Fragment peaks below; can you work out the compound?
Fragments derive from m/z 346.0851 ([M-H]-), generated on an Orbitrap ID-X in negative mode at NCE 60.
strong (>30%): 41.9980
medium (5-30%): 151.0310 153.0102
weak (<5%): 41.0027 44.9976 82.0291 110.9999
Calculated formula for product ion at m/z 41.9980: CNO-. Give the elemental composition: C18H18ClNO4. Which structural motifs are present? carboxylic acid; carbamate; benzene ring; aryl chloride. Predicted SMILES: O=C(O)CC(CNC(=O)OCc1ccccc1)c1ccc(Cl)cc1.
